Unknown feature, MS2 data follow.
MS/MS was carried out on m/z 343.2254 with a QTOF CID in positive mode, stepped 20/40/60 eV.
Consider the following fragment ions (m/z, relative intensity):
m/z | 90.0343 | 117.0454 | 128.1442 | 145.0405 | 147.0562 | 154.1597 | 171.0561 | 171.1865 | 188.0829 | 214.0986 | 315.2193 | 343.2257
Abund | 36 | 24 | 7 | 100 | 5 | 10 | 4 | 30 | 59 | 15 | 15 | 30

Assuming [M+H]+, what neutral mass results? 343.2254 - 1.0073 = 342.2181 Da.
Mass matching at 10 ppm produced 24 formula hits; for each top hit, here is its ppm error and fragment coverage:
C15H27FN6O2 +0.5 ppm, 27%
C16H31N4O2P -1.0 ppm, 27%
C10H28ClFN10 +3.0 ppm, 80%
C18H26N6O +3.8 ppm, 100%
Fragment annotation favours C18H26N6O, with a +3.8 ppm error and RDBE of 9.
Key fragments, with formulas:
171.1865 C10H23N2+, loss of C8H4N4O
154.1597 C10H20N+, loss of C8H7N5O
128.1442 C8H18N+, loss of C10H9N5O
90.0343 C6H4N+, loss of C12H23N5O
Structural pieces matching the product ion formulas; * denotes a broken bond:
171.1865 *N1CCN(CCC(C)(C)C)CC1
154.1597 *CCN(CC*)CCC(C)(C)C
Correct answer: CC(C)(C)CCN1CCN(C(=O)c2ccccc2-n2cnnn2)CC1 with formula C18H26N6O
